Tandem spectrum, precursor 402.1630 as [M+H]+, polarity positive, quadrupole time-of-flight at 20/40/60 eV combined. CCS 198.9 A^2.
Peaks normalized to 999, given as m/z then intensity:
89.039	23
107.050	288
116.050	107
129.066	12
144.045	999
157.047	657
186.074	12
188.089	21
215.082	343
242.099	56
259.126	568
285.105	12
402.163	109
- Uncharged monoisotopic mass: 401.1551
- Formula, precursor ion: C21H22F2N3O3+
- Major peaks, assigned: 259.126 C12H17F2N2O2+; 242.099 C12H14F2NO2+; 157.047 C8H7F2O+; 116.050 C8H6N+; 107.050 C7H7O+
- Which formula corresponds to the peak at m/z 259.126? C12H17F2N2O2+
- Interpret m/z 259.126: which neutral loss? C9H5NO
- Characteristic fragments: 107.050 = hydroxybenzyl
- Determine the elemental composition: C21H21F2N3O3
- Rings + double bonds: 12
- Groups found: amide, benzene ring, indole
- Suggested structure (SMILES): CN(Cc1ccc(OC(F)F)cc1)C(=O)CCNC(=O)c1c[nH]c2ccccc12
